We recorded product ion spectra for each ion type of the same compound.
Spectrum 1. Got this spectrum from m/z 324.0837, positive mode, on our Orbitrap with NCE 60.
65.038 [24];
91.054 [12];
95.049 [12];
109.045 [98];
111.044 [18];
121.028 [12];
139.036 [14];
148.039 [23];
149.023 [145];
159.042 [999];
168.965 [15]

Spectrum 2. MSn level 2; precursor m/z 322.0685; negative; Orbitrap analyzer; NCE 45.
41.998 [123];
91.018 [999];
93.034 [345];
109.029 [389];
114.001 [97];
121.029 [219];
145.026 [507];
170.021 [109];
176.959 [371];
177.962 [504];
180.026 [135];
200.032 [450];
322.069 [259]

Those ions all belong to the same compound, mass 323.0764 from 324.0837 as [M+H]+; 323.0758 from 322.0685 as [M-H]-.
What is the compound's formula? C16H12F3NO3
Fragment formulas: from the [M+H]+ precursor, 159.042 C8H6F3+, 149.023 C8H5O3+, 109.045 C7H6F+
Assigned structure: c1c(CNC(=O)c2ccc3c(c2)OCO3)cccc1C(F)(F)F
